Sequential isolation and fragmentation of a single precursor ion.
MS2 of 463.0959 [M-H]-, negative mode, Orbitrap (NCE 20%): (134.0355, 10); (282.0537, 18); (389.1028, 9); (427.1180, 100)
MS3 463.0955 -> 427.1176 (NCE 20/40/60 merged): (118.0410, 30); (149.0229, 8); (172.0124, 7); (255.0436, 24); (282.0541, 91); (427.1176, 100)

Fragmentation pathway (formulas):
C22H17Cl2N8- -(ClH)-> C22H16ClN8-
FORMULA	C22H18Cl2N8
SMILES	c1nc(NCCNc2ccc(C#N)cn2)nc(-c2ccc(Cl)cc2Cl)c1-c1ncc(C)[nH]1
